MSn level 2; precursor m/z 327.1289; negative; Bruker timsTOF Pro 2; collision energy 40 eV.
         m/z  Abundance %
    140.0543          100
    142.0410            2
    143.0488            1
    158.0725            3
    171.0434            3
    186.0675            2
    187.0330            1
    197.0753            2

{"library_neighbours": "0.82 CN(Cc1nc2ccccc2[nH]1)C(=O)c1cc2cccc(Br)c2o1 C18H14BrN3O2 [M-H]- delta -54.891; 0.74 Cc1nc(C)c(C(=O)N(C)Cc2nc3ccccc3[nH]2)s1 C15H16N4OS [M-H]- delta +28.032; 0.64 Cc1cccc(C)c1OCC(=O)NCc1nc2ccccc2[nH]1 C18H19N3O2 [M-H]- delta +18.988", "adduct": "[M-H]-", "neutral_mass": "328.1358", "formula": "C17H20N4OS", "fragments": "158.0725 C9H8N3-, 140.0543 C7H10NS-", "smiles": "CN(Cc1nc2ccccc2[nH]1)C(=O)c1cnc(C(C)(C)C)s1"}
